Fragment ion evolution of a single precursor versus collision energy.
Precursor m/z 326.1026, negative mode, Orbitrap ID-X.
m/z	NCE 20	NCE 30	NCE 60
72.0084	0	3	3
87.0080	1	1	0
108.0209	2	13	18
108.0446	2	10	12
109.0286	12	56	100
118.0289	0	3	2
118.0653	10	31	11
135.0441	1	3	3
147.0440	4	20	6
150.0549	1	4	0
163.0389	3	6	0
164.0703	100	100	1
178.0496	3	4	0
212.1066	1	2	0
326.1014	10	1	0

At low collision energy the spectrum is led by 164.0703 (C9H10NO2-); at high energy, 109.0286 (C6H5O2-) takes over.
{"adduct": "[M-H]-", "fragments": "164.0703 C9H10NO2-; 147.0440 C9H7O2-; 118.0653 C8H8N-; 109.0286 C6H5O2-; 108.0446 C6H6NO-; 108.0209 C6H4O2-", "formula": "C18H17NO5", "smiles": "c1cccc(CC(NC(=O)C2COc3ccccc3O2)C(=O)O)c1"}
